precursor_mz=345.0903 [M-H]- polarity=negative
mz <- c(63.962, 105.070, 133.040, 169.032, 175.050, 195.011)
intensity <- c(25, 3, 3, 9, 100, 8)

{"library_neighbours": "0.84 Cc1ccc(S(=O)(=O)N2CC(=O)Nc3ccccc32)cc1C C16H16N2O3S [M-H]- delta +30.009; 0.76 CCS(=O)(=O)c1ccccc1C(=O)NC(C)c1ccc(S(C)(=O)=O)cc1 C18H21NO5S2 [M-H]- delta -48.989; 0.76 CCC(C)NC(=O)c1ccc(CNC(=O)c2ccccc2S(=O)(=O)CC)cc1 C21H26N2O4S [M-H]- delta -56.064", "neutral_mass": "346.0987", "formula": "C17H18N2O4S", "groups": "amide; sulfone; benzene ring", "smiles": "O=C(CS(=O)(=O)Cc1ccccc1)Nc1cccc(NC(C)=O)c1", "name": "N-[3-(acetylamino)phenyl]-2-(benzylsulfonyl)acetamide", "instrument": "Orbitrap ID-X", "collision_energy": "NCE 30"}
